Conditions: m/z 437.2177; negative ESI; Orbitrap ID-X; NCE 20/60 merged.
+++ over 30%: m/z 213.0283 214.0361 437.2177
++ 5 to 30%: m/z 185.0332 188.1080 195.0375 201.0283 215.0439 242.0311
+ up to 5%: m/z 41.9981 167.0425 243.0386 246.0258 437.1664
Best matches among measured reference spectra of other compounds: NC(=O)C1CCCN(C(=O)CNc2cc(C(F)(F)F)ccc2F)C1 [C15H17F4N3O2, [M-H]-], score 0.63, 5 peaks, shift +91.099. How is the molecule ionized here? [M-H]-. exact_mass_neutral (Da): 438.2243. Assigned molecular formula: C22H29F3N4O2. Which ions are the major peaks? 214.0361 C9H5F3N2O-, 213.0283 C9H4F3N2O-, 201.0283 C8H4F3N2O-. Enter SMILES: c1cc(C(F)(F)F)cc2c1N(C(=O)C(C)N1CCCC3(CCN(C)CC3)C1)CC(=O)N2.
